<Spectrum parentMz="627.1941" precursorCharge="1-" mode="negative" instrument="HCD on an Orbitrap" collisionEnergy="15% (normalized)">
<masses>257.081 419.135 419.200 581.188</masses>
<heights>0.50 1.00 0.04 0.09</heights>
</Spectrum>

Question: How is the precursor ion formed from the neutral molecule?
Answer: [M+HCOO]-
Question: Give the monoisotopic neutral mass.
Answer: 582.1949
Question: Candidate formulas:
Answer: C22H37ClFN6O5PS (+0.5 ppm), C27H34O14 (+1.8 ppm), C25H43Cl2F3O3S2 (-4.1 ppm); 353 CHNOPSFCl formulas within 5 ppm
Question: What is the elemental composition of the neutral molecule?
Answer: C27H34O14
Question: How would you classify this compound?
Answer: Phenylpropanoids and polyketides > Stilbenes
Question: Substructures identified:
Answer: phenol, alcohol, methoxy, glycoside, benzene ring
Question: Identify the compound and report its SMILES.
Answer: COc1cc(C=Cc2cc(O)cc(OC3OC(CO)C(O)C(O)C3O)c2)ccc1OC1OC(CO)C(O)C(O)C1O
Question: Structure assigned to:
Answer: Gnetifolin K
